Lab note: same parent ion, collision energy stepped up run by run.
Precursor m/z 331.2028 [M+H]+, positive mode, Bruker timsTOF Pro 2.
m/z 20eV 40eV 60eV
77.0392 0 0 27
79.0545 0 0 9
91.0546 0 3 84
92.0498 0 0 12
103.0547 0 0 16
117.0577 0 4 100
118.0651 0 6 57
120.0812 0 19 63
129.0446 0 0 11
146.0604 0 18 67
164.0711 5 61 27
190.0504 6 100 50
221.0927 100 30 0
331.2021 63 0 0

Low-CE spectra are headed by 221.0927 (C11H13N2O3+); high-CE spectra are headed by 117.0577 (C8H7N+).
fragments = 221.0927 C11H13N2O3+; 190.0504 C10H8NO3+; 164.0711 C9H10NO2+; 146.0604 C9H8NO+; 129.0446 C8H5N2+; 120.0812 C8H10N+; 118.0651 C8H8N+; 117.0577 C8H7N+
formula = C19H26N2O3
smiles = CN(C(=O)c1ccc(N2CCOC2=O)cc1)C1CCCCCCC1
